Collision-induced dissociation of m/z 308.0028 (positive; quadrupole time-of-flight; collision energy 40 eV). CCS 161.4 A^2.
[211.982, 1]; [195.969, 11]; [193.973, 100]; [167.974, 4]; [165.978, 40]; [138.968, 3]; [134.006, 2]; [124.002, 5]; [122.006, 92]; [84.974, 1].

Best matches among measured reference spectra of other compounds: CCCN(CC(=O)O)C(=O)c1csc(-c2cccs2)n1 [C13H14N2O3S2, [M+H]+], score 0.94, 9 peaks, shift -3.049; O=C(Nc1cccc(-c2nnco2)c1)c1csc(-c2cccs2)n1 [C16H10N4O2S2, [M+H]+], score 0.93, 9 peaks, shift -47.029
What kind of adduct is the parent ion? [M+H]+
State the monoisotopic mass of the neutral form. 306.9949
Candidate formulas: C11H8F3NO2S2 (+2.2 ppm), C9H5N7O2S2 (+3.0 ppm), C15H8Cl2FNO (-3.8 ppm), C11H9ClF2NO3P (-7.0 ppm), C8H10Cl2F3N3S (+10.0 ppm); 63 CHNOPSFCl formulas within 10 ppm
State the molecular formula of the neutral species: C11H8F3NO2S2
Assign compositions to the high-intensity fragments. 193.973 C8H4NOS2+, 165.978 C7H4NS2+
Tentative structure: CC(OC(=O)c1csc(-c2cccs2)n1)C(F)(F)F
